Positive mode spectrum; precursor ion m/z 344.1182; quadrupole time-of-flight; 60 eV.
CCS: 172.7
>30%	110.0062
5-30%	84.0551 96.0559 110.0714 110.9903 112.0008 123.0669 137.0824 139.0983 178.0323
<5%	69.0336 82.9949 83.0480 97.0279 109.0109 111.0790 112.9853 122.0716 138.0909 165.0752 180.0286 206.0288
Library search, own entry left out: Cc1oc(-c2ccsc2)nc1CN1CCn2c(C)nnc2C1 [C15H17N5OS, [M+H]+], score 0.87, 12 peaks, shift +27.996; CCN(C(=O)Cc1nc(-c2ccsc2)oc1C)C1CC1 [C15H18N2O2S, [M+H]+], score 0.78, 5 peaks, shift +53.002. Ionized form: [M+H]+. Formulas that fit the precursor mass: C16H17N5O2S (+1.8 ppm), C14H27Cl2NO2S (-8.8 ppm), C12H19F2NO8 (+8.9 ppm); 71 CHNOPSFCl formulas within 10 ppm. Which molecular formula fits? C16H17N5O2S. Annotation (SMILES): Cc1oc(-c2ccsc2)nc1CC(=O)N1CCn2c(C)nnc2C1.
